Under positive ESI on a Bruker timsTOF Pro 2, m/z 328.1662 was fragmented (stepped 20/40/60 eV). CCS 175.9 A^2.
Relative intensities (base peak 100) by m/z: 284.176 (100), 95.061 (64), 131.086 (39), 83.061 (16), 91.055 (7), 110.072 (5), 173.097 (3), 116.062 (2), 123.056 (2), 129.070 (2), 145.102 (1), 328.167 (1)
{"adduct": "[M+H]+", "precursor_ion": "C18H22N3O3+", "fragments": "284.176 C17H22N3O+, 131.086 C10H11+, 110.072 C5H8N3+, 95.061 C5H7N2+, 91.055 C7H7+, 83.061 C4H7N2+", "neutral_losses": "CO2 (carbon dioxide) to 284.176", "diagnostic_ions": "91.055 = benzyl/tropylium", "formula": "C18H21N3O3", "smiles": "Cn1nccc1C(NC(=O)CC1CCCc2ccccc21)C(=O)O"}
